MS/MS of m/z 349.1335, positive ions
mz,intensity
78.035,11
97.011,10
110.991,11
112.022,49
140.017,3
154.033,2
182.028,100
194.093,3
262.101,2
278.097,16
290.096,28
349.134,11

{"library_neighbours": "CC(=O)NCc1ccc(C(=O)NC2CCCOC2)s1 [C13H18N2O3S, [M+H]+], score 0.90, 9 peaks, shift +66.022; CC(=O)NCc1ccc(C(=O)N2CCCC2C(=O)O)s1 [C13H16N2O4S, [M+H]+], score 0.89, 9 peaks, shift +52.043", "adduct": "[M+H]+", "candidate_formulas": "C16H20N4O3S (+1.8 ppm), C12H25FO8S (+2.3 ppm), C12H19F2N6O2P (-3.7 ppm), C13H22Cl2N6O (+8.6 ppm); 88 CHNOPSFCl formulas within 10 ppm", "formula": "C16H20N4O3S", "name": "N-({5-[4-(3-methyl-1,2,4-oxadiazol-5-yl)piperidine-1-carbonyl]thiophen-2-yl}methyl)acetamide", "smiles": "CC(=O)NCc1ccc(C(=O)N2CCC(c3nc(C)no3)CC2)s1", "instrument": "Bruker timsTOF Pro 2", "collision_energy": "stepped 20/40/60 eV", "ccs": "186.5"}
